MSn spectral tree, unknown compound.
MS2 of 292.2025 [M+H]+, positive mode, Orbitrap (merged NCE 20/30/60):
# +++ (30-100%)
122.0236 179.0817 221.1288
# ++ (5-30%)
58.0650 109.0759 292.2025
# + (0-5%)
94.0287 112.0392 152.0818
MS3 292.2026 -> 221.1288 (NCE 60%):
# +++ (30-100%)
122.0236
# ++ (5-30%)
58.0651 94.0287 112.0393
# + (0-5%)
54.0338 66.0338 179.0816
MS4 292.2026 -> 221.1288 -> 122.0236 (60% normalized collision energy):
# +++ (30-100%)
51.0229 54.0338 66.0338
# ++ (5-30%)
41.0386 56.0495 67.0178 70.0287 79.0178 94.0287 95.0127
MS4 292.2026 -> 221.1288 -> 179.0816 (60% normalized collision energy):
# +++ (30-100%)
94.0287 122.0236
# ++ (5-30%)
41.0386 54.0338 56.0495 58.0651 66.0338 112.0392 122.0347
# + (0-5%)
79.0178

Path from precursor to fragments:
C16H26N3O2+ -(C4H9N)-> C12H17N2O2+ -(C6H13N)-> C6H4NO2+
C16H26N3O2+ -(C4H9N)-> C12H17N2O2+ -(C3H6)-> C9H11N2O2+
1. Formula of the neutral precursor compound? C16H25N3O2
2. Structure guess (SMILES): CC(C)Oc1ccc(C(=O)NCC(C)N(C)C2CC2)cn1
